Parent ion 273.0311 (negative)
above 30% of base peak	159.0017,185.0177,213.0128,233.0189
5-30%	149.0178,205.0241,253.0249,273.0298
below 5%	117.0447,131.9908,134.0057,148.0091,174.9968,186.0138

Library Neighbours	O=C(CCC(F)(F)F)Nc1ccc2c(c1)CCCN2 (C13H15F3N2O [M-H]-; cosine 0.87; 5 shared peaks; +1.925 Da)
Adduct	[M-H]-
Formula	C11H9F3N2OS
Fragments	233.0189 C11H6FN2OS-; 213.0128 C11H5N2OS-; 185.0177 C10H5N2S-
Groups	amide; benzene ring; trifluoromethyl
Name	N-(1,2-benzothiazol-5-yl)-4,4,4-trifluorobutanamide
Smiles	O=C(CCC(F)(F)F)Nc1ccc2sncc2c1
Instrument	Bruker timsTOF Pro 2
Collision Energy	stepped 20/40/60 eV
Ccs	177.6
